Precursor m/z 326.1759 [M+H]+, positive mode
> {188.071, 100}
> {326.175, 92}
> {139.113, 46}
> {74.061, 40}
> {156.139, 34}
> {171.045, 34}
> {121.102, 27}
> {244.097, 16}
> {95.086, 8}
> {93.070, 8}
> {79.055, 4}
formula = C20H23NO3
fragments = 188.071 C11H10NO2+, 139.113 C9H15O+, 74.061 C3H8NO+
smiles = O=C(NC1CCOC2(CCCC2)C1)c1ccc2ccccc2c1O
instrument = Bruker timsTOF Pro 2
collision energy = 20 eV
ccs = 178.6
